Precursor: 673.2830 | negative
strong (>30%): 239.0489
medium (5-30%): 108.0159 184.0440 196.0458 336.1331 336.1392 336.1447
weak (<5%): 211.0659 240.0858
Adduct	[2M-H]-
Formula	C16H23N3O3S
Smiles	C1CC2CN(C(=O)NCc3cccc(S(=O)(=O)NCC)c3)CC12
Instrument	Bruker timsTOF Pro 2
Collision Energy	60 eV
Ccs	244.1
